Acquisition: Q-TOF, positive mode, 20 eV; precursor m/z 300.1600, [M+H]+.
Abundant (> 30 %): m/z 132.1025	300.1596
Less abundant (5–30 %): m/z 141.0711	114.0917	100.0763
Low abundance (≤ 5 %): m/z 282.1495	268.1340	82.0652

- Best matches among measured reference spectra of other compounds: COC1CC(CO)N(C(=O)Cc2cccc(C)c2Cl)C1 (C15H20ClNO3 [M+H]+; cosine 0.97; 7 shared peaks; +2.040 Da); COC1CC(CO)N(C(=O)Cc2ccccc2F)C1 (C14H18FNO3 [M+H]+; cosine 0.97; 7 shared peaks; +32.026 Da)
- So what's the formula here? C18H21NO3
- What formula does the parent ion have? C18H22NO3+
- Unsaturation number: 9
- Does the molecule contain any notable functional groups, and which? amide; alcohol; methoxy; benzene ring; pyrrolidine
- Inferred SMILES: c1cc(CC(=O)N2CC(OC)CC2CO)cc2ccccc12
